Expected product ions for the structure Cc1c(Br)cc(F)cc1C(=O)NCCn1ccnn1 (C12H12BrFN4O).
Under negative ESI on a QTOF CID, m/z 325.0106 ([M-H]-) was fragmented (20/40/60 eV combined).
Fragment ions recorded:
```
68.026 / 76 C2H2N3-
78.919 / 56 Br-
137.047 / 11 C5H5N4O-
325.011 / 100 C12H11BrFN4O-
```
CCS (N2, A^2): 163.2
